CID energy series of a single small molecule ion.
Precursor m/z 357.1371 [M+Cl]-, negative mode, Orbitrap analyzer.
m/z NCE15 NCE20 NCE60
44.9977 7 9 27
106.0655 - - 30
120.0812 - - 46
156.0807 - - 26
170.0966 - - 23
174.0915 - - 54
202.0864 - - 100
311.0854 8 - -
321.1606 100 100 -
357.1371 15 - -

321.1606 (C20H21N2O2-) rules the low-energy spectrum, and 202.0864 (C12H12NO2-) rules the high-energy one.
Q: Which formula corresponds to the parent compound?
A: C20H22N2O2
Q: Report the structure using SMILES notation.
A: Cc1cccc(C)c1NC(=O)C1CC(=O)N(Cc2ccccc2)C1
